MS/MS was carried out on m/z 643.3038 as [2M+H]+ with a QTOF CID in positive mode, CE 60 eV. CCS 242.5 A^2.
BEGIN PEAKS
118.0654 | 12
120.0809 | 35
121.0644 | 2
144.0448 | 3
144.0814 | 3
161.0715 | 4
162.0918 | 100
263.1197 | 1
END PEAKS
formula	C19H19N3O2
fragments	162.0918 C10H12NO+, 161.0715 C9H9N2O+, 120.0809 C8H10N+, 118.0654 C8H8N+
smiles	CC(=O)Nc1cccc(C(C)NC(=O)c2cc3ccccc3[nH]2)c1
